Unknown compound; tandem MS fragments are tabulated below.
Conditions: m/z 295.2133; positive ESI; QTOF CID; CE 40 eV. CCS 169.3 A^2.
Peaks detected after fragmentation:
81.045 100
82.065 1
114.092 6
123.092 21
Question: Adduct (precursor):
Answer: [M+H]+
Question: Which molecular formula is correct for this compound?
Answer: C15H26N4O2
Question: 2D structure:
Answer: CNC(=O)C1(COC)CCCN1Cc1ccnn1C(C)C
Question: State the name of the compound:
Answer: 2-(methoxymethyl)-N-methyl-1-{[1-(propan-2-yl)-1H-pyrazol-5-yl]methyl}pyrrolidine-2-carboxamide
